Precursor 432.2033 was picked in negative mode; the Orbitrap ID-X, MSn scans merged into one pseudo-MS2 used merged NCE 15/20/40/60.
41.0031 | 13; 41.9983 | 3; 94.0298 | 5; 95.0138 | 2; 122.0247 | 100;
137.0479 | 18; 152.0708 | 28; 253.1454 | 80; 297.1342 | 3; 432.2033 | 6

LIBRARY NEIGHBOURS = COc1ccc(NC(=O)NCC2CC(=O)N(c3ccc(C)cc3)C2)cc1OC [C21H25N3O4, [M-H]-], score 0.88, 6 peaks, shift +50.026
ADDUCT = [M-H]-
FORMULA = C24H27N5O3
RDBE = 14
SMILES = COc1ccc(NC(=O)Nc2cccc(-c3ccc(N4CCCCC4)nn3)c2)c(OC)c1
NAME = 3-(2,4-DIMETHOXYPHENYL)-1-{3-[6-(PIPERIDIN-1-YL)PYRIDAZIN-3-YL]PHENYL}UREA
